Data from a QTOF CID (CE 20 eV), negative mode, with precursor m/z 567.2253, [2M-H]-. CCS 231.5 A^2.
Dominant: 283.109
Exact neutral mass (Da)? 284.1161
Neutral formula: C16H16N2O3
Label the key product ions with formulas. 283.109 C16H15N2O3-
